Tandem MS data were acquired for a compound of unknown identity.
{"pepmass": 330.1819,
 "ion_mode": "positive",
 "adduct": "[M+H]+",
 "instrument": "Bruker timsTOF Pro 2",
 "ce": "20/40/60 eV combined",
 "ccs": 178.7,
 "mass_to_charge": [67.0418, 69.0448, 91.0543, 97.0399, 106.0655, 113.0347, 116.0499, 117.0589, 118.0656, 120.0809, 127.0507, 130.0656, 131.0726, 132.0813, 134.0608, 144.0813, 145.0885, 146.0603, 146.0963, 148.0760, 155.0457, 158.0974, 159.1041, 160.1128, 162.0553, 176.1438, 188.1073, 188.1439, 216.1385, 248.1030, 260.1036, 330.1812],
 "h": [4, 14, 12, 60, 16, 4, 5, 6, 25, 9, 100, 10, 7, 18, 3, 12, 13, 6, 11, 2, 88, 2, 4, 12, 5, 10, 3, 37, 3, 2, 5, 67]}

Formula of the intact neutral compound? C18H23N3O3
What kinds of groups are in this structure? amide, benzene ring
Resolved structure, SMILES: n1c(C)noc1COCC(=O)N1c2ccccc2CCC1CCC
